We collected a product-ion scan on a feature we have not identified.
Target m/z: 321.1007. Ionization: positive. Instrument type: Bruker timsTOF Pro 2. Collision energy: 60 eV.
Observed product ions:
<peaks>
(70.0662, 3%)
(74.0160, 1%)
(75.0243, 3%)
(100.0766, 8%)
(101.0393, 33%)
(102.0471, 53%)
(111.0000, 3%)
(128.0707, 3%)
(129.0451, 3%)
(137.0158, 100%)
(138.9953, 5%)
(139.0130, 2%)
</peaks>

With [M+H]+ as the ion type, we get M = 321.1007 - 1.0073 = 320.0934.
Accurate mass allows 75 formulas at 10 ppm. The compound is C16H17ClN2O3 (+2.0 ppm, 9 rings plus double bonds).
Fragment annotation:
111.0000 C6H4Cl+, loss of C10H14N2O3
100.0766 C5H10NO+, loss of C11H8ClNO2
70.0662 C4H8N+, loss of C12H10ClNO3; pyrrolinium (proline/pyrrolidine immonium)
Structural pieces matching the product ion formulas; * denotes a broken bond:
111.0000 *c1ccc(Cl)cc1
100.0766 *C(=O)C1CCCN1*
70.0662 *C1CCCN1*
In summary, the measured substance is Cc1nc(CN2CCCC2C(=O)O)oc1-c1ccc(Cl)cc1, of composition C16H17ClN2O3.
